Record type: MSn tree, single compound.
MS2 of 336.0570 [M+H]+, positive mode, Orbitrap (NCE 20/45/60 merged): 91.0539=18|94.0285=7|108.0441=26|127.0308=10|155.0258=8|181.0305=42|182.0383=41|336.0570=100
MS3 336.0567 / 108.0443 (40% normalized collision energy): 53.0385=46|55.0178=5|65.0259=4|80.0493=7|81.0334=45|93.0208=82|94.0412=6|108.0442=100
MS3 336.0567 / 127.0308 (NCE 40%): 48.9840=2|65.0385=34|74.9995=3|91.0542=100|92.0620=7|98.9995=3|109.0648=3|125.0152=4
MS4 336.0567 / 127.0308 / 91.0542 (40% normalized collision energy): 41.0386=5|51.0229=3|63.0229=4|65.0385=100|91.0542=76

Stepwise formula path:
C15H15ClN3O2S+, minus C8H7N3O2S gives C7H8Cl+, minus ClH gives C7H7+
FORMULA: C15H14ClN3O2S
SMILES: Cn1c(SCCOc2ccc(Cl)cc2)nnc1-c1ccco1
